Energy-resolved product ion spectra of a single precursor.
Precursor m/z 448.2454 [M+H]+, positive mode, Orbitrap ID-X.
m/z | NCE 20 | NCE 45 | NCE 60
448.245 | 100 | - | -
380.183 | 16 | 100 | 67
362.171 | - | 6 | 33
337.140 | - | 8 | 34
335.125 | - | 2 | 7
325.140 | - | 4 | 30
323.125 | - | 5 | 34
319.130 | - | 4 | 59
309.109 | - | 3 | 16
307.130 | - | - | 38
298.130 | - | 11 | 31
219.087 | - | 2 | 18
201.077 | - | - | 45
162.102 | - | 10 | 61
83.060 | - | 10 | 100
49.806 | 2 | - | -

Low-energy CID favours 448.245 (C24H30N7O2+), whereas high-energy CID favours 83.060 (C4H7N2+).
Question: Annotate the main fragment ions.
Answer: 380.183 C19H22N7O2+; 362.171 C19H20N7O+; 337.140 C17H17N6O2+; 323.125 C16H15N6O2+; 319.130 C17H15N6O+; 309.109 C15H13N6O2+; 307.130 C16H15N6O+; 219.087 C10H11N4O2+
Question: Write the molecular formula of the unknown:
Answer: C24H29N7O2
Question: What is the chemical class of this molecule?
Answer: Piperazines
Question: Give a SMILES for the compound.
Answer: CC(=O)c1c(C)c2cnc(Nc3ccc(N4CCNCC4)cn3)nc2n(C2CCCC2)c1=O
Question: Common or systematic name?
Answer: Palbociclib
